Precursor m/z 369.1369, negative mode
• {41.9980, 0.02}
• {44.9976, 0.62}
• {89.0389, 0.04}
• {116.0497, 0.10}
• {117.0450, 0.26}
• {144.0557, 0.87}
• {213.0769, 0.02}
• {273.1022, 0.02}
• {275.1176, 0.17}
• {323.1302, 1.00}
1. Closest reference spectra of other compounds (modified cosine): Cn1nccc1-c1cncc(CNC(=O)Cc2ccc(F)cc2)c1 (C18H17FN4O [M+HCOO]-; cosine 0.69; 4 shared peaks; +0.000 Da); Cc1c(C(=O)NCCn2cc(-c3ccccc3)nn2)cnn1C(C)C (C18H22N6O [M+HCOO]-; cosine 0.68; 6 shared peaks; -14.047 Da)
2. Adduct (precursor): [M+HCOO]-
3. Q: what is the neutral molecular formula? C18H17FN4O
4. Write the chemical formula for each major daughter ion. 323.1302 C18H16FN4O-
5. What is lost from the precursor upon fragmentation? CH2O2 (formic acid from the adduct) to 323.1302
6. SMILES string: C(=O)(NCCn1cc(-c2ccccc2)nn1)c1cccc(C)c1F
7. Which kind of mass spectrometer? Orbitrap ID-X
8. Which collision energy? merged NCE 15/20/60
